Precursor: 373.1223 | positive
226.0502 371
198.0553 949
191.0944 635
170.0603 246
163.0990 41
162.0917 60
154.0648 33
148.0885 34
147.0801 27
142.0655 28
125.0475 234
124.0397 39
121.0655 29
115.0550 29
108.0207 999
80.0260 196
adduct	[M+H]+
formula	C19H20N2O4S
fragments	198.0553 C12H8NO2+; 191.0944 C11H13NO2+; 108.0207 C6H4O2+
smiles	CS(=O)C1(CNC(=O)c2ccc(COc3ccccc3C#N)o2)CCC1
instrument	Bruker timsTOF Pro 2
collision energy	40 eV
ccs	182.8
